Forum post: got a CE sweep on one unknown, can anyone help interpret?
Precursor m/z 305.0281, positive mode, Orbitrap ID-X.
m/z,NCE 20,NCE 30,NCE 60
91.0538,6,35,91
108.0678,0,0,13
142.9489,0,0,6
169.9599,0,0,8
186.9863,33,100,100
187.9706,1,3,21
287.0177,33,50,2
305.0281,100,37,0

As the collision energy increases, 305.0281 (C14H14BrN2O+) gives way to 186.9863 (C6H8BrN2+) as the dominant ion.
Question: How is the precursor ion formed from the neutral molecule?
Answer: [M+H]+
Question: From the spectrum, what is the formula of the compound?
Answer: C14H13BrN2O
Question: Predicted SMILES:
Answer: Cc1nc(NC(=O)Cc2ccccc2)ccc1Br
Question: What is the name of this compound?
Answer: N-(5-bromo-6-methylpyridin-2-yl)-2-phenylacetamide
